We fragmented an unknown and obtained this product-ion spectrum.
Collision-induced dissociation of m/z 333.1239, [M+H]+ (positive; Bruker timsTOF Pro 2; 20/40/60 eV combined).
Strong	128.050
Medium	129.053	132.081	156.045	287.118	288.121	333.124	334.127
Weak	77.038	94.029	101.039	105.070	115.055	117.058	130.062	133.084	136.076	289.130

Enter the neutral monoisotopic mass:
332.1161
Which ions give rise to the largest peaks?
287.118 C19H15N2O+; 156.045 C10H6NO+; 132.081 C9H10N+; 128.050 C9H6N+; 101.039 C8H5+
Determine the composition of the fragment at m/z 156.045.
C10H6NO+
Neutral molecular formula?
C20H16N2O3
Index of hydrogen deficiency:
14
Moieties:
carboxylic acid, amide, benzene ring, pyridine
Top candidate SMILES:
O=C(O)C1c2ccccc2CCN1C(=O)c1ccc2ccccc2n1
What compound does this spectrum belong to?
2-(quinoline-2-carbonyl)-1,2,3,4-tetrahydroisoquinoline-1-carboxylic acid
